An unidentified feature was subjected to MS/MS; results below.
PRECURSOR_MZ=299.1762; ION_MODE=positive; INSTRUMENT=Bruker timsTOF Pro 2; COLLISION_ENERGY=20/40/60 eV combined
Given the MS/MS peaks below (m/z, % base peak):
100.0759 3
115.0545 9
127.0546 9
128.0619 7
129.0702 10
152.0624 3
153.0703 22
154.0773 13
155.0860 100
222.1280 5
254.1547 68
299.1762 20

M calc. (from [M+H]+): 299.1762 - 1.0073 = 298.1689 Da
10 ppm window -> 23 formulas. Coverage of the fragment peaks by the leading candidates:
C10H24ClFN6O +1.7 ppm, 28%
C9H24FN6O2P +2.3 ppm, 87%
C18H22N2O2 +2.7 ppm, 92%
C8H20F2N8O2 +4.0 ppm, 38%
C11H19FN8O +7.8 ppm, 64%
C18H22N2O2 (+2.7 ppm, RDBE 9) gives the best fit to the product ions.
Given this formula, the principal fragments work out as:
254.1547 C17H20NO+, loss of formamide (or NH3 + CO) (CH3NO)
155.0860 C12H11+, loss of C6H12N2O2
154.0773 C12H10+, loss of C6H13N2O2
153.0703 C12H9+, loss of C6H14N2O2
129.0702 C10H9+, loss of C8H14N2O2
128.0619 C10H8+, loss of C8H15N2O2
127.0546 C10H7+, loss of C8H16N2O2
Substructure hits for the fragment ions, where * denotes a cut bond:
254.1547 *C1CC(OC)CN1CCc1ccc2ccccc2c1
155.0860 *CCc1ccc2ccccc2c1
154.0773 *CCc1ccc2ccccc2c1
153.0703 *CCc1ccc2ccccc2c1
The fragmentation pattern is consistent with COC1CC(C(N)=O)N(CCc2ccc3ccccc3c2)C1, formula C18H22N2O2.
